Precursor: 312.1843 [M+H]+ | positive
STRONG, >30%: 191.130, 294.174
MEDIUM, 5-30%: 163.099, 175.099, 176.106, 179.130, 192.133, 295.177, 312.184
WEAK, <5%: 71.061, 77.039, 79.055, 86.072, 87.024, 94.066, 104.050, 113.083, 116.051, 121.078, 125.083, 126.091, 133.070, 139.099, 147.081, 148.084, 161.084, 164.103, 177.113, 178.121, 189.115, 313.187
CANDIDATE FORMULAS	C14H22FN5O2 (+4.1 ppm), C14H30FNOS2 (+5.6 ppm), C11H26FN5O2S (-6.8 ppm), C17H21N5O (+7.8 ppm); 21 CHNOPSFCl formulas within 10 ppm
FORMULA	C14H22FN5O2
PRECURSOR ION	C14H23FN5O2+
NEUTRAL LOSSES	H2O (water) to 294.174
SMILES	CN(C)c1nnc(C2CC(O)C(CNC(=O)C3(F)CC3)C2)[nH]1
INSTRUMENT	Bruker timsTOF Pro 2
COLLISION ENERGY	stepped 20/40/60 eV
